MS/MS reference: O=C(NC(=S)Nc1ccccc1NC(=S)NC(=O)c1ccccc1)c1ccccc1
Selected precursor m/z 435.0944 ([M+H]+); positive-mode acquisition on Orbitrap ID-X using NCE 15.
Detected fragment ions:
Peak	MZ	INTENSITY	Annotation
1	105.033	14	C7H5O+
2	122.060	6	C7H8NO+
3	151.032	100	C7H7N2S+
4	164.016	2	C8H6NOS+
5	238.097	8
6	255.058	6	C14H11N2OS+
7	272.085	2	C14H14N3OS+
8	297.080	8
9	314.041	24	C15H12N3OS2+
10	435.093	9	C22H19N4O2S2+
